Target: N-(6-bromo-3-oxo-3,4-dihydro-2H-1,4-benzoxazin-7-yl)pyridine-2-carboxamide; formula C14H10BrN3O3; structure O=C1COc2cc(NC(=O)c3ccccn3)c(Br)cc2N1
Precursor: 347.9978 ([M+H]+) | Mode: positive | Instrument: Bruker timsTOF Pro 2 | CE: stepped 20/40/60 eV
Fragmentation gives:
strong (>30%)	78.0348 [C5H4N+],106.0292 [C6H4NO+],269.0801 [C14H11N3O3+],347.9985 [C14H11BrN3O3+]
medium (5-30%)	79.0425 [C5H5N+],164.0349,329.9887 [C14H9BrN3O2+]
weak (<5%)	80.0514 [C5H6N+],108.0448 [C6H6NO+]
Collision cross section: 173.0
